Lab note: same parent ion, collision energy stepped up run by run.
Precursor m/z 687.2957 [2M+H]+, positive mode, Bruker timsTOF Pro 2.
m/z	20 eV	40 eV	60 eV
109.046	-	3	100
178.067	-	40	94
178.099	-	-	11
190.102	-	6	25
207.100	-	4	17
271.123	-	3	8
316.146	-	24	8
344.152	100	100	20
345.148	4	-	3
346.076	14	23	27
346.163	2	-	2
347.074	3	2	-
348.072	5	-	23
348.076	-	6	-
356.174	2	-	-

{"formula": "C17H18FN5O2", "smiles": "O=C1NCC2C1CCCN2C(=O)c1cn(Cc2cccc(F)c2)nn1"}
